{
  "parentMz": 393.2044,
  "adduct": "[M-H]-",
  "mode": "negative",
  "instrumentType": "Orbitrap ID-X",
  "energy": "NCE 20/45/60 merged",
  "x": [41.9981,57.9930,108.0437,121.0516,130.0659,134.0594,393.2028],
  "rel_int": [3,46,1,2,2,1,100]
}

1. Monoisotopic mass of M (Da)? 394.2117
2. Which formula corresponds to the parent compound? C21H26N6O2
3. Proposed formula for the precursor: C21H25N6O2-
4. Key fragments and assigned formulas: 57.9930 CNO2-; 41.9981 CNO-
5. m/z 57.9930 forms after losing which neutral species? C20H25N5
6. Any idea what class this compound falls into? Organoheterocyclic compounds > Indoles and derivatives > N-alkylindoles
7. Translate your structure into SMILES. Cn1cc(CNCC2CCN(c3ncc(C(=O)NO)cn3)CC2)c2ccccc21
8. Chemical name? Quisinostat
